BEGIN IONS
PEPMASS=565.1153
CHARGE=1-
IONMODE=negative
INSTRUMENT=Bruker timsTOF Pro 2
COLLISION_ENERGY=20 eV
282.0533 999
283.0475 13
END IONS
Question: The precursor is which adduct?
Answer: [2M-H]-
Question: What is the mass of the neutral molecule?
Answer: 283.0611
Question: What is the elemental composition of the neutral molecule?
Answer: C13H14ClNO4
